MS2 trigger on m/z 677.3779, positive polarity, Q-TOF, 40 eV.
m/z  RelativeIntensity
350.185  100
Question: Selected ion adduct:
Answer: [2M+Na]+
Question: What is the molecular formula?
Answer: C19H25N3O2
